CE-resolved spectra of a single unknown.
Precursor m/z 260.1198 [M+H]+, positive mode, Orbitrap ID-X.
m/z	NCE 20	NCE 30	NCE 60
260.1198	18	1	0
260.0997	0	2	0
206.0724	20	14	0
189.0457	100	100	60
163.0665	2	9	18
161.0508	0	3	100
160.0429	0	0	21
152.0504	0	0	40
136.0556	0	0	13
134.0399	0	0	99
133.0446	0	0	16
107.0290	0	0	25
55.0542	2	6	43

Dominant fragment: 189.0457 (C10H6FN2O+) at low energy, 161.0508 (C9H6FN2+) at high energy.
- Can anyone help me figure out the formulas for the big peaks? 206.0724 C10H9FN3O+; 189.0457 C10H6FN2O+; 163.0665 C9H8FN2+; 161.0508 C9H6FN2+; 160.0429 C9H5FN2+; 152.0504 C8H7FNO+; 136.0556 C8H7FN+; 134.0399 C8H5FN+
- Give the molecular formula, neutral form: C14H14FN3O
- SMILES: c1cc(F)c(C(=O)NCC2CC2)cc1-c1ccn[nH]1
